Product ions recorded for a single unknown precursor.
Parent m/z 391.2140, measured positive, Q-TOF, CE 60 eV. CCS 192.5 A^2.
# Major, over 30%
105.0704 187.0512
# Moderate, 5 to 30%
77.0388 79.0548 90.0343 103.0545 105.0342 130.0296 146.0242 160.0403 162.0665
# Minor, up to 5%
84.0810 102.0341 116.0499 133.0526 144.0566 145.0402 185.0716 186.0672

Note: [M+H]+ assumed; M = 391.2140 - 1.0073 = 390.2067 Da.
The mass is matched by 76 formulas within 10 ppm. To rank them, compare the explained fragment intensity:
C20H27FN4O3 0.0 ppm, 100%
C23H26N4O2 +2.9 ppm, 100%
C14H28FN8O2P +2.7 ppm, 95%
C21H31N2O3P -1.3 ppm, 94%
Rather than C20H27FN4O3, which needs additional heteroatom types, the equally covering C23H26N4O2 is selected (+2.9 ppm, RDBE 13).
Annotated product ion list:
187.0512 C10H7N2O2+, loss of C13H20N2
130.0296 C8H4NO+, loss of C15H23N3O
105.0704 C8H9+, loss of C15H18N4O2
105.0342 C7H5O+, loss of C16H22N4O; benzoyl
103.0545 C8H7+, loss of C15H20N4O2
79.0548 C6H7+, loss of C17H20N4O2
77.0388 C6H5+, loss of C17H22N4O2; phenyl
Taken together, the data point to c1(C(C)N2CCC(NC(=O)c3ccccc3-c3nnc(C)o3)CC2)ccccc1 (C23H26N4O2).
